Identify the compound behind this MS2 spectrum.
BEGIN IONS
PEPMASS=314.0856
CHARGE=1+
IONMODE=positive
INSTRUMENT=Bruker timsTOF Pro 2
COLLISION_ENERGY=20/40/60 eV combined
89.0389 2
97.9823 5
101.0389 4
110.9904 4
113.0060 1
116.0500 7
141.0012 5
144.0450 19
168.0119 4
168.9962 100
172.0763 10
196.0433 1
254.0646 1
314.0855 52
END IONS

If [M+H]+ is correct, the neutral compound is 314.0856 - 1.0073 = 313.0783 Da.
Elemental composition C17H15NO3S (+3.4 ppm, RDBE 11), picked from 48 formulas within 10 ppm.
Main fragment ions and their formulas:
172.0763 C11H10NO+, loss of C6H6O2S
168.9962 C7H5O3S+, loss of C10H11N
144.0450 C9H6NO+, loss of C8H10O2S
141.0012 C6H5O2S+, loss of C11H11NO
116.0500 C8H6N+, loss of C9H10O3S
These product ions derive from C#Cc1cccc(N(CC)C(=O)c2ccc(C(=O)OC)s2)c1, molecular formula C17H15NO3S.
